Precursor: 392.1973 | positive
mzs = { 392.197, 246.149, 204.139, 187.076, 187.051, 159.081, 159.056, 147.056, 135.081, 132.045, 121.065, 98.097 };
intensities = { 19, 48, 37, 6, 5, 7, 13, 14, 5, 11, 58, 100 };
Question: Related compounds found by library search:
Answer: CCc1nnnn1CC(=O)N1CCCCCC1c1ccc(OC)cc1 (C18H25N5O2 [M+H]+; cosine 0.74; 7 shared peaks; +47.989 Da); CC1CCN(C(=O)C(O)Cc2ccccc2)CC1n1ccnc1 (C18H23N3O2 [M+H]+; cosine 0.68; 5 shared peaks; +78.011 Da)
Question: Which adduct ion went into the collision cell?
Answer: [M+H]+
Question: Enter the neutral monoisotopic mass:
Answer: 391.1896
Question: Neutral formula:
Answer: C23H25N3O3
Question: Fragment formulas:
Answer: 246.149 C15H20NO2+; 121.065 C8H9O+; 98.097 C6H12N+
Question: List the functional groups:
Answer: amide, methoxy, benzene ring
Question: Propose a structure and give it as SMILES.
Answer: COc1ccc(C2CCCCCN2C(=O)Cn2ncc(=O)c3ccccc32)cc1
Question: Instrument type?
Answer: Bruker timsTOF Pro 2
Question: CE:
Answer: 40 eV
Question: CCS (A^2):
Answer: 194.9
